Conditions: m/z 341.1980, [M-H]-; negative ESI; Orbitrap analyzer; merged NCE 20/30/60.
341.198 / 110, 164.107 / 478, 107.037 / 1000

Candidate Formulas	C15H31FO7 (-0.3 ppm), C19H26N4O2 (-0.9 ppm), C14H26F4N4O (+2.9 ppm), C14H29F3N4S (-3.6 ppm), C12H23FN10O (+3.6 ppm); 17 CHNOPSFCl formulas within 5 ppm
Formula	C19H26N4O2
Fragments	164.107 C10H14NO-
Smiles	CCCCOc1ccc(NC(=O)NCc2cnn3c2CCCC3)cc1
